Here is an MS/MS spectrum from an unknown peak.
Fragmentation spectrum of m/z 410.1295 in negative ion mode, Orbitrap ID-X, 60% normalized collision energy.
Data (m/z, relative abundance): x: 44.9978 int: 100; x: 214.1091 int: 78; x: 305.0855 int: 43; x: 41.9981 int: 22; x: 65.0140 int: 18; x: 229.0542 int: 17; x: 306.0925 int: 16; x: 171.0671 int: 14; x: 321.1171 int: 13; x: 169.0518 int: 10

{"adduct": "[M+HCOO]-", "formula": "C19H19N5OS", "smiles": "CCc1c(C#N)c(SC(C(N)=O)c2ccccc2)nc(N(C)C)c1C#N"}
